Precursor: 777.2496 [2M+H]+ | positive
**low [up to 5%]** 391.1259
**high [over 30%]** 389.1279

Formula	C18H20N4O4S
Precursor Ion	C36H41N8O8S2+
Fragments	389.1279 C18H21N4O4S+
Smiles	COc1ccc(C2CN(c3nc4cc(S(N)(=O)=O)ccc4[nH]3)CCO2)cc1
Name	2-[2-(4-methoxyphenyl)morpholin-4-yl]-1H-1,3-benzodiazole-5-sulfonamide
Instrument	Bruker timsTOF Pro 2
Collision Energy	40 eV
Ccs	256.5
